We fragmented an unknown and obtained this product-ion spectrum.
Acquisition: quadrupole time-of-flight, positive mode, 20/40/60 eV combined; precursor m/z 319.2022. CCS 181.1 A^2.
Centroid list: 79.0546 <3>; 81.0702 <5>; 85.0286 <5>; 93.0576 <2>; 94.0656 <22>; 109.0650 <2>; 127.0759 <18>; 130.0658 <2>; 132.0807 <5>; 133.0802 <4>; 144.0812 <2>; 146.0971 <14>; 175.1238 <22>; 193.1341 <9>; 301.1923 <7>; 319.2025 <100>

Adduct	[M+H]+
Precursor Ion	C18H27N2O3+
Formula	C18H26N2O3
Smiles	O=C(CCC1CCCO1)N1CCC(O)(Cc2ccncc2)CC1
